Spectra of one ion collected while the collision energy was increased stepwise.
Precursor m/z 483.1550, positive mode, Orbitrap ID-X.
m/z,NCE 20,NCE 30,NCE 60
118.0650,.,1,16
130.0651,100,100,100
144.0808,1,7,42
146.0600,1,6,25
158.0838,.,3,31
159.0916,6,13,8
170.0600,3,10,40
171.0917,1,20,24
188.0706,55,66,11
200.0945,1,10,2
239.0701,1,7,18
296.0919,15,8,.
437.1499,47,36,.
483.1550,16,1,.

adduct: [M+H]+
fragments: 437.1499 C27H21N2O4+, 296.0919 C17H14NO4+, 239.0701 C15H11O3+, 188.0706 C11H10NO2+, 171.0917 C11H11N2+, 170.0600 C11H8NO+, 159.0916 C10H11N2+, 158.0838 C10H10N2+
formula: C28H22N2O6
smiles: c1cccc2[nH]cc(CC(NC(=O)COc3ccc4c(-c5ccccc5)cc(=O)oc4c3)C(=O)O)c12
